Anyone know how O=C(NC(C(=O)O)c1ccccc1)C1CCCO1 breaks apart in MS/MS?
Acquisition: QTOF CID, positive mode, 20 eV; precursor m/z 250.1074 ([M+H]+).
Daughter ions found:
m/z = 71.0506 79.0554 106.0662 107.0501 116.0716 135.0449 152.0718 176.1077 204.1027 250.1079
relative abundance = 248 51 1000 100 49 789 559 27 683 47
Collision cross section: 153.9
